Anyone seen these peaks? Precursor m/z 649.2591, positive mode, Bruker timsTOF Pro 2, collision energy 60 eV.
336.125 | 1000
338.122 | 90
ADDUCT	[2M+Na]+
NEUTRAL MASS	313.1348
FORMULA	C15H23NO4S
FRAGMENTS	336.125 C15H23NNaO4S+
